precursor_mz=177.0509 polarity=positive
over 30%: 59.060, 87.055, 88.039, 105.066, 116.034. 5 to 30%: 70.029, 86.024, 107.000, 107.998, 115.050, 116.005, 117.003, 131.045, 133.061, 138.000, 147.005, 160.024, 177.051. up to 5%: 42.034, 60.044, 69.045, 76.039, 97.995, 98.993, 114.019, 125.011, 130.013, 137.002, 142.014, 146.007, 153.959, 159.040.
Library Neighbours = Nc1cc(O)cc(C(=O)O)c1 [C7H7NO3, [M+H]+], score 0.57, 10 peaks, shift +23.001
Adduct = [M+H]+
Formula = C5H8N2O5
Class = Carboxylic acids and derivatives / Amino acids, peptides, and analogues
Np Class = Amino acids and Peptides; Small peptides
Smiles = NC(CNC(=O)C(=O)O)C(=O)O
Name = Dencichin
Reported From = Lathyrus sativus, Lathyrus latifolius
Instrument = Orbitrap ID-X
Collision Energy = NCE 15%
